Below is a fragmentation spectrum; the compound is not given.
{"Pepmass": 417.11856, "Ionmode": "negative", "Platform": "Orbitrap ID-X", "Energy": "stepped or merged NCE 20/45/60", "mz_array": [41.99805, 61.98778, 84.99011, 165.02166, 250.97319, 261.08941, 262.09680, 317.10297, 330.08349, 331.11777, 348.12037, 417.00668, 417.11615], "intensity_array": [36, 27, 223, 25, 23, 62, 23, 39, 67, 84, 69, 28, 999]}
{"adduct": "[M-H]-", "formula": "C20H17F3N4O3", "name": "GNF-5", "smiles": "OCCNC(=O)c1cccc(-c2cc(Nc3ccc(OC(F)(F)F)cc3)ncn2)c1"}
